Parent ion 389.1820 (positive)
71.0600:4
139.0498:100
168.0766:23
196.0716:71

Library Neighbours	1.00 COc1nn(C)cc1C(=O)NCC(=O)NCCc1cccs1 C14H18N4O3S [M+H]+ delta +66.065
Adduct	[M+H]+
Neutral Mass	388.1747
Formula	C19H24N4O5
Smiles	CCCCOC(=O)c1ccc(NC(=O)CNC(=O)c2cn(C)nc2OC)cc1
Instrument	Orbitrap ID-X
Collision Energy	NCE 15/20/30/60 merged
